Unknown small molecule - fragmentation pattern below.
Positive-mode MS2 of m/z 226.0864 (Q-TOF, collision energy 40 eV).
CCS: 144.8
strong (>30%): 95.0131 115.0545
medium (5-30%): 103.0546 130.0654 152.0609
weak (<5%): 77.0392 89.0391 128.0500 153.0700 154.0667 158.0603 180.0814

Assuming [M+H-NH3]+, what neutral mass results? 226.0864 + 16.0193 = 242.1057 Da.
At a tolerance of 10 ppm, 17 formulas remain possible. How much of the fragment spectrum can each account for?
C6H16ClFN6O -0.6 ppm, 92%
C14H14N2O2 +0.6 ppm, 96%
C11H15FN2O3 -4.1 ppm, 92%
C7H11FN8O +7.0 ppm, 47%
Formula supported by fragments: C14H14N2O2, +0.6 ppm, RDBE 9.
Observed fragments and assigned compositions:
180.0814 C13H10N+, loss of CH2O2
130.0654 C9H8N+, loss of C5H4O2
115.0545 C9H7+, loss of C5H5NO2
103.0546 C8H7+, loss of C6H5NO2
95.0131 C5H3O2+, loss of C9H9N
Substructure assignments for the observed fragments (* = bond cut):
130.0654 *C1CCN(*)c2ccccc21
95.0131 *C(=O)c1ccco1
Everything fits NC1CCN(C(=O)c2ccco2)c2ccccc21, a C14H14N2O2 molecule.
